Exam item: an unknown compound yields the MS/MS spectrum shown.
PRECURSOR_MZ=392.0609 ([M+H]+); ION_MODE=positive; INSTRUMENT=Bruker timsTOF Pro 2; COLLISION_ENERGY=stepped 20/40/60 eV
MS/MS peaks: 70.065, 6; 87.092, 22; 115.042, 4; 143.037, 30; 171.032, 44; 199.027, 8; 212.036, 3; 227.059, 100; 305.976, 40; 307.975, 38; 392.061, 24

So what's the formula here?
C17H18BrN3O3
Predicted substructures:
amide, primary amine, benzene ring, pyrrolidine, aryl bromide
SMILES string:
c1(-c2c[nH]cc2C(=O)N2CCC(N)C2)cc(Br)c2c(c1)OCCO2
